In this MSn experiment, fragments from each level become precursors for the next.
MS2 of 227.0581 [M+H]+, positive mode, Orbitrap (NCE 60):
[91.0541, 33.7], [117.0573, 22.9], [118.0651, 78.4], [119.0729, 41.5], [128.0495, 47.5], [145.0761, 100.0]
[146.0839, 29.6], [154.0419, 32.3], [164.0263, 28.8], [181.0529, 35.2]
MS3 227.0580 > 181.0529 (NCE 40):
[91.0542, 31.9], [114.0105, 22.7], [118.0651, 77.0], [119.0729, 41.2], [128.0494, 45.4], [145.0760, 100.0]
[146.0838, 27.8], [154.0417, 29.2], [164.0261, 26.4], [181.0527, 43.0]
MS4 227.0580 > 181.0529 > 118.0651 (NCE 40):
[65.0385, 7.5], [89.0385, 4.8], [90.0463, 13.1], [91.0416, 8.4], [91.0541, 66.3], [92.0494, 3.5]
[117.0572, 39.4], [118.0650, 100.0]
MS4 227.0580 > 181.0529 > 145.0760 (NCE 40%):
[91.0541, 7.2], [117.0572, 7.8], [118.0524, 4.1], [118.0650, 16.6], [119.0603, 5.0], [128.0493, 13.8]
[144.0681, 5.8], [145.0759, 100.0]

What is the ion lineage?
C10H12ClN2O2+ -(CH2O2)-> C9H10ClN2+ -(ClH)-> C9H9N2+
Q: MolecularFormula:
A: C10H11ClN2O2
Q: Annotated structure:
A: O=C(O)c1ccc(Cl)c(N2CCCC2)n1
